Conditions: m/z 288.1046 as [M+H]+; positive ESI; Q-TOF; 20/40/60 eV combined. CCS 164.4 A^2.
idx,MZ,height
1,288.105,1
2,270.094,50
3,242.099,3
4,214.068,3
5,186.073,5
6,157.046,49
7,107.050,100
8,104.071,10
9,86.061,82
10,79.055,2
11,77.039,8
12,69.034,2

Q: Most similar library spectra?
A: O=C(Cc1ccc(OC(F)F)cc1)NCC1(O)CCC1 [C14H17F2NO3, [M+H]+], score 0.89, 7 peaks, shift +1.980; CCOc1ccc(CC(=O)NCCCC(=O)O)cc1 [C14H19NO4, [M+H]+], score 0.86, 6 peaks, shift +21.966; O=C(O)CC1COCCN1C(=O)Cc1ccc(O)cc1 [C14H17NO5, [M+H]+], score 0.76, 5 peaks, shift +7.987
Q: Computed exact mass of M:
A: 287.0969
Q: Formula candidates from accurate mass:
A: C13H15F2NO4 (+1.4 ppm), C11H17F4NOS (+2.2 ppm), C7H19FN5O2PS (-2.7 ppm), C14H11F2N5 (-3.2 ppm), C19H13NO2 (+9.4 ppm); 32 CHNOPSFCl formulas within 10 ppm
Q: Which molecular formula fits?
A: C13H15F2NO4
Q: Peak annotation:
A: 270.094 C13H14F2NO3+, 157.046 C8H7F2O+, 107.050 C7H7O+, 104.071 C4H10NO2+, 86.061 C4H8NO+
Q: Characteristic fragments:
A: 107.050 = hydroxybenzyl
Q: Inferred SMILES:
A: FC(F)Oc1ccc(CC(=O)NCC(C)C(=O)O)cc1
Q: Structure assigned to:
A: 3-{2-[4-(difluoromethoxy)phenyl]acetamido}-2-methylpropanoic acid
